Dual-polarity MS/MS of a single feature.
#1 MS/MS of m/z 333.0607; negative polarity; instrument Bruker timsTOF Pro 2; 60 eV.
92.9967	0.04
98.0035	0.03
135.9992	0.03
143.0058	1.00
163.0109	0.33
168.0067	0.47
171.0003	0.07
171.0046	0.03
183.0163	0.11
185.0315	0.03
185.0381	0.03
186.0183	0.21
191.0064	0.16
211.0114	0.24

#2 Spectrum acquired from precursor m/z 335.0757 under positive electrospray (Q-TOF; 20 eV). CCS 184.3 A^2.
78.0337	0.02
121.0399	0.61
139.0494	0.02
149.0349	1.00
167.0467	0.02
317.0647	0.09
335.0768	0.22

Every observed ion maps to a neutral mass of 334.0680 from 333.0607 as [M-H]-; 334.0684 from 335.0757 as [M+H]+.
Q: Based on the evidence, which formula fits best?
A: C15H9F3N4O2
Q: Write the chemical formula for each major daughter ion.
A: from the [M-H]- precursor, 211.0114 C9H2F3N2O-; 191.0064 C9HF2N2O-; 186.0183 C8H3F3NO-; 168.0067 C8HF3N-; 163.0109 C8HF2N2-
Q: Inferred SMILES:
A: N#Cc1ccc(NC(=O)c2ccc(C(N)=O)cn2)cc1C(F)(F)F
